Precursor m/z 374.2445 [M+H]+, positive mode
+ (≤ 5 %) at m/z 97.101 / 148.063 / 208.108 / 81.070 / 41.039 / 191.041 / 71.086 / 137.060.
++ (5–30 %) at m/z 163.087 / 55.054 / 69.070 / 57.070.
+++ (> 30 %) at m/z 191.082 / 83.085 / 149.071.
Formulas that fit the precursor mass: C21H31N3O3 (+1.8 ppm), C11H29F2N9O3 (+2.9 ppm), C11H32FN9O2S (-3.1 ppm), C15H32N7O2P (+4.6 ppm); 17 CHNOPSFCl formulas within 5 ppm
Chemical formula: C21H31N3O3
Precursor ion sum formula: C21H32N3O3+
Resolved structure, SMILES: COc1ccc2c(c1)n(CCN)c(=O)n2C(=O)C1CC(C)CCC1C(C)C
MS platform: Orbitrap ID-X
Collision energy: NCE 60%
